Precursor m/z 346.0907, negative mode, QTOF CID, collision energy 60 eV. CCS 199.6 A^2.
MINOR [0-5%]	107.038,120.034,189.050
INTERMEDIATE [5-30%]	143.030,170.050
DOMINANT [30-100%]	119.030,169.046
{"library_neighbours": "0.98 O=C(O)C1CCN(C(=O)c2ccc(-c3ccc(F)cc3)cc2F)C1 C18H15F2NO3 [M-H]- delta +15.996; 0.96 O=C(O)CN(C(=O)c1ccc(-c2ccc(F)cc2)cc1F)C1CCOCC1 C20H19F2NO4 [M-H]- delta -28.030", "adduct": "[M-H]-", "formula": "C18H15F2NO4", "fragments": "169.046 C12H6F-", "name": "4-{3,4'-difluoro-[1,1'-biphenyl]-4-carbonyl}morpholine-2-carboxylic acid", "smiles": "O=C(O)C1CN(C(=O)c2ccc(-c3ccc(F)cc3)cc2F)CCO1"}
